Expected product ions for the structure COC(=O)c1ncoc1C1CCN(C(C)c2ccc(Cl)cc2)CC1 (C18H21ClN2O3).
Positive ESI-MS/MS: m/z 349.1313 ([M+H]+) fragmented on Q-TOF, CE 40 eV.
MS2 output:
strong (>30%): 103.055 [C8H7+] 139.032 [C8H8Cl+]
medium (5-30%): 106.066 [C7H8N+] 134.061 [C8H8NO+] 161.072 179.083 211.108 [C10H15N2O3+]
weak (<5%): 77.040 [C6H5+] 133.077 [C8H9N2+] 150.056 [C8H8NO2+] 151.087 [C8H11N2O+]
